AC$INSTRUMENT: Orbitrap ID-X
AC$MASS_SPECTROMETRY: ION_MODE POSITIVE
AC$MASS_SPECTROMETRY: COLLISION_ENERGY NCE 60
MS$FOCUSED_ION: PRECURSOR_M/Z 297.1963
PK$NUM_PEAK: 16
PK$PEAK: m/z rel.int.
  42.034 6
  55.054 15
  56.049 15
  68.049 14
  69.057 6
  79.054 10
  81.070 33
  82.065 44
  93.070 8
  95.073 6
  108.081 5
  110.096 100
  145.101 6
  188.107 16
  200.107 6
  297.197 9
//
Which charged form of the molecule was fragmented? [M+H]+. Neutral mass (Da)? 296.1889. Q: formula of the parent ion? C19H25N2O+. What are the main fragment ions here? 110.096 C7H12N+; 82.065 C5H8N+; 81.070 C6H9+. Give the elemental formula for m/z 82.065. C5H8N+. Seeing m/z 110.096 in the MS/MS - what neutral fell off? C12H13NO. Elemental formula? C19H24N2O. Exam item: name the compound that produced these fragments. Palonosetron. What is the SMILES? O=C1c2cccc3c2C(CCC3)CN1C1CN2CCC1CC2.
